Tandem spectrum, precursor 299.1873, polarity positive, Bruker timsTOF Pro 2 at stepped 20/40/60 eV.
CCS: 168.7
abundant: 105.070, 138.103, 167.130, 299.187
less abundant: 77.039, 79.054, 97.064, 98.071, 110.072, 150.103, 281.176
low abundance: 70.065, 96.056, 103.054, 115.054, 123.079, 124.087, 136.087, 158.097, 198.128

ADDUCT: [M+H]+
CANDIDATE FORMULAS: C14H23FN4O2 (-1.6 ppm), C17H22N4O (+2.2 ppm), C16H27ClN2O (-3.9 ppm); 17 CHNOPSFCl formulas within 10 ppm
FORMULA: C17H22N4O
FRAGMENTS: 167.130 C8H15N4+, 138.103 C7H12N3+, 110.072 C5H8N3+, 105.070 C8H9+, 97.064 C6H9O+
GROUPS: amide; benzene ring; piperidine
SMILES: Cc1ccccc1CC(=O)N1CCCC(c2nncn2C)C1
